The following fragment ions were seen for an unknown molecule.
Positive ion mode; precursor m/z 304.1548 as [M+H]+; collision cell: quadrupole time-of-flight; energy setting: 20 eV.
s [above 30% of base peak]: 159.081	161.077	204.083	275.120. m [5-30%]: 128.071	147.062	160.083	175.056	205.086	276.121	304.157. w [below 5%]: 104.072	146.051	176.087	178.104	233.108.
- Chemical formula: C17H21NO4
- Detected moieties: carboxylic acid, amide, benzene ring, morpholine
- Give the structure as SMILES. O=C(O)CC1CN(C(=O)c2ccc(C3CCC3)cc2)CCO1
